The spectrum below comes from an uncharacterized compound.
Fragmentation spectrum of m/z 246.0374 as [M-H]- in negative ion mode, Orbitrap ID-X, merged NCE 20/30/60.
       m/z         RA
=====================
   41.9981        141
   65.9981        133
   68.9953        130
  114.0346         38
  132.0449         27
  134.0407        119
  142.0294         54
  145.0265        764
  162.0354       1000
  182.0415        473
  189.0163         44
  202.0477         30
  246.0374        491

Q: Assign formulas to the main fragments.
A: 182.0415 C9H6F2NO-, 162.0354 C9H5FNO-, 145.0265 C7H4F3-, 65.9981 C3NO-, 41.9981 CNO-
Q: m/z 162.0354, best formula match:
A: C9H5FNO-
Q: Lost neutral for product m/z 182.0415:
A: CHFO2
Q: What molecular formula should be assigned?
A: C10H8F3NO3
Q: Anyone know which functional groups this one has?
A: carboxylic acid, amide, benzene ring, trifluoromethyl
Q: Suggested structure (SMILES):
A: O=C(O)CNC(=O)c1ccccc1C(F)(F)F
